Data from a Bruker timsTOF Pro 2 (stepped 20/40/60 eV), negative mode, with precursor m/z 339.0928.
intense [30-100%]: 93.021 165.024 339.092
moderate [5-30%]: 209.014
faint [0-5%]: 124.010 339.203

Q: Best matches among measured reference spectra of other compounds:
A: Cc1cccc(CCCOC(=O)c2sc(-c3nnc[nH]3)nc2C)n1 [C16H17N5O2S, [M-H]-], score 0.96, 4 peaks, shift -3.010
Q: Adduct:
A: [M-H]-
Q: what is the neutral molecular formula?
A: C17H16N4O2S
Q: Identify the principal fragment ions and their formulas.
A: 209.014 C7H5N4O2S-, 165.024 C6H5N4S-
Q: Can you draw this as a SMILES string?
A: Cc1nc(-c2nnc[nH]2)sc1C(=O)OC1(Cc2ccccc2)CC1
Q: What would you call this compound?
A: 1-benzylcyclopropyl 4-methyl-2-(4H-1,2,4-triazol-3-yl)-1,3-thiazole-5-carboxylate
